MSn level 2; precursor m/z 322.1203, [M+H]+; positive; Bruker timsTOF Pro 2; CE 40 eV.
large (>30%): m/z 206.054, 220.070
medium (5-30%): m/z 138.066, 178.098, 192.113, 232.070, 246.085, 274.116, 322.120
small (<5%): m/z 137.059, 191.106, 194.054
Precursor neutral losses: CH4S (methanethiol) to 274.116
Predicted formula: C13H18F3N3OS
Top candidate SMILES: CSCC1CCCN(c2ccc(OCC(F)(F)F)nn2)C1
